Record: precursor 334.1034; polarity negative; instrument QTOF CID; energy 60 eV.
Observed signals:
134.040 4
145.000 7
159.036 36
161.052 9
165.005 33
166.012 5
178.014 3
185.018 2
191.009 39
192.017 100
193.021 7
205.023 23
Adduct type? [M-H]-
Neutral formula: C16H18FN3O2S
Molecular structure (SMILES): O=C(CSc1ncc(-c2ccc(F)cc2)[nH]1)NCC1CCCO1
What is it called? 2-{[5-(4-fluorophenyl)-1H-imidazol-2-yl]sulfanyl}-N-[(oxolan-2-yl)methyl]acetamide
